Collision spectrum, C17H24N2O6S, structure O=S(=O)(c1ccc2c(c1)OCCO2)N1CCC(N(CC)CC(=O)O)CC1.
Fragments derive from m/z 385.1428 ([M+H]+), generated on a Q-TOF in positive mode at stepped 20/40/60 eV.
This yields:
**Dominant [>30%]** 135.045 / 199.007 / 385.143 / 282.080 / 107.013
**Intermediate [5-30%]** 151.040 / 228.033 / 82.065 / 163.050 / 201.005
**Minor [<5%]** 284.078 / 104.071 / 77.039
Ion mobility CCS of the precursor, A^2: 188.8
